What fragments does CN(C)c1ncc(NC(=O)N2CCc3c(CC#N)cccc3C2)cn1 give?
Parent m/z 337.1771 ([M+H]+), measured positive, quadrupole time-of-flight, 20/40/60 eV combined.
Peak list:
strong (>30%): 165.0781 [C7H9N4O+] 337.1770 [C18H21N6O+]
medium (5-30%): 122.0361 [C5H4N3O+] 150.0545 [C6H6N4O+] 163.0625 [C7H7N4O+] 173.1081 [C11H13N2+]
Collision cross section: 179.7
